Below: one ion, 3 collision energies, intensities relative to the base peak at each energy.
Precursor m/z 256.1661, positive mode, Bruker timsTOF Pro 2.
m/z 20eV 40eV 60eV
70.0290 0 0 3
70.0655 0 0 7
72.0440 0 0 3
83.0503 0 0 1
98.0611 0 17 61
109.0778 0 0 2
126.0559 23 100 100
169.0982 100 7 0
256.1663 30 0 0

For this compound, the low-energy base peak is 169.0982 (C8H13N2O2+) and the high-energy base peak is 126.0559 (C6H8NO2+).
ADDUCT: [M+H]+
FORMULA: C12H21N3O3
SMILES: CC(C)NC(=O)CN(C)CCN1C(=O)CCC1=O
